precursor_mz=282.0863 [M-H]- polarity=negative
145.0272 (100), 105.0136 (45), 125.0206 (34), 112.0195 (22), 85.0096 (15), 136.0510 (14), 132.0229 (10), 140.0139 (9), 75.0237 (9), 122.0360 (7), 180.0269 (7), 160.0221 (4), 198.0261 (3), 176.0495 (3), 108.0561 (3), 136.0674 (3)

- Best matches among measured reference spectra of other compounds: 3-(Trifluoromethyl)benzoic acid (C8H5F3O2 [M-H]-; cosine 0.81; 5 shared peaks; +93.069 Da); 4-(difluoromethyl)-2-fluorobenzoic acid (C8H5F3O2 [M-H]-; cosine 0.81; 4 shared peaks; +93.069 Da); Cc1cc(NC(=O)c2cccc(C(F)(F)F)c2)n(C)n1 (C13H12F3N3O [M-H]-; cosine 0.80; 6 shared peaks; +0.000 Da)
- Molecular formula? C13H12F3N3O
- Annotate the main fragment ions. 145.0272 C7H4F3-; 136.0510 C6H6N3O-; 125.0206 C7H3F2-; 105.0136 C7H2F-; 75.0237 C6H3-
- Which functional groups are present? amide; benzene ring; pyrazole; trifluoromethyl
- Structure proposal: c1c(C(=O)Nc2c(C)n[nH]c2C)cccc1C(F)(F)F
- Instrument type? Bruker timsTOF Pro 2
- Collision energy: 60 eV
- Collision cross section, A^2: 162.5
